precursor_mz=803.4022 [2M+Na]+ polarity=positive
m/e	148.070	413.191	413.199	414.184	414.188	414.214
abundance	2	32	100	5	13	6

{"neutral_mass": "390.2056", "formula": "C23H26N4O2", "instrument": "Bruker timsTOF Pro 2", "collision_energy": "40 eV", "ccs": "267.1"}
